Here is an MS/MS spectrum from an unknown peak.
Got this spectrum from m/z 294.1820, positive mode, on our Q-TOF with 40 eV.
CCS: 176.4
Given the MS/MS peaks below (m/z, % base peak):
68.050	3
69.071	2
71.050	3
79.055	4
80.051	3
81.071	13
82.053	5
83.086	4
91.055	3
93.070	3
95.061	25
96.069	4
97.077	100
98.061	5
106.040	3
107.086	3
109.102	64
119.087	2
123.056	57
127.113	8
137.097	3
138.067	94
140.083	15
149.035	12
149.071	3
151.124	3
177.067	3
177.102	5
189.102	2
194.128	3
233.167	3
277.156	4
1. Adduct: [M+H]+
2. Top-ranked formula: C15H23N3O3
3. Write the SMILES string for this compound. Cn1cc(NC(=O)C2CCCOC2C(C)C)cc1C(N)=O
